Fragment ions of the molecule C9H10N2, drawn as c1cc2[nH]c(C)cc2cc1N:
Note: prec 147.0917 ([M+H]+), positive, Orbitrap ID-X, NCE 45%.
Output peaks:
  77.038: 2
  103.054: 27
  105.057: 3
  120.080: 3
  130.065: 20
  131.060: 4
  131.073: 4
  132.068: 100
  146.083: 4
  147.091: 7
